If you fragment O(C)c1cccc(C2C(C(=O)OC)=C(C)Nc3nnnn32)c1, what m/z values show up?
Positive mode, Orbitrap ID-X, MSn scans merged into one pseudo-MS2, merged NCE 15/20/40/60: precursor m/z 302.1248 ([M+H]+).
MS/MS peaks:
abundant (>30%)	185.0597 217.0861 142.0413
less abundant (5-30%)	114.0463 128.0620 157.0649 155.0603 127.0542 129.0699
low abundance (<5%)	145.0649
